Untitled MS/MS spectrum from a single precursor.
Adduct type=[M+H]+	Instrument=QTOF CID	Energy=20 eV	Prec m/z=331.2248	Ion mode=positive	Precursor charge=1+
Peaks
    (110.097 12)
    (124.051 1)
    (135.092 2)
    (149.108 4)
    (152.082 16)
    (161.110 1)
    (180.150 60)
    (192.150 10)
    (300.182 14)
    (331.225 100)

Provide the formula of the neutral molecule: C17H26N6O. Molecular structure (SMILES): CCOc1cc(NCC2CCCN(C)C2c2ccnn2C)ncn1.
